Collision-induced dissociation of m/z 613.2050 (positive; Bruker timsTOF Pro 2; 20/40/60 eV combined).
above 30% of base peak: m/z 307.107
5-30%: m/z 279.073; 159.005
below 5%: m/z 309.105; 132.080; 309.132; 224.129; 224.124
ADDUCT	[2M+H]+
FORMULA	C16H13F3N2O
RDBE	10
GROUPS	amide; aniline nitrogen; benzene ring; aryl fluoride
SMILES	O=C(Nc1ccc2c(c1)CCCN2)c1ccc(F)c(F)c1F
